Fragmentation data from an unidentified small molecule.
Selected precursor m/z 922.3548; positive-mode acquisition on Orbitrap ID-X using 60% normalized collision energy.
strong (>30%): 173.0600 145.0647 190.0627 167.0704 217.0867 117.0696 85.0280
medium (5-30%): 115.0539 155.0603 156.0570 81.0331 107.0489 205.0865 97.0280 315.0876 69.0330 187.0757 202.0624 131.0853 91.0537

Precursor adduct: [M+NH4]+. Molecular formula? C40H56O23. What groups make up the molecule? alcohol; methoxy; glycoside; benzene ring. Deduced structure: COc1cc(C2OCC3C(c4cc(OC)c(OC5OC(COC6OC(CO)C(O)C(O)C6O)C(O)C(O)C5O)c(OC)c4)OCC23)cc(OC)c1OC1OC(CO)C(O)C(O)C1O.
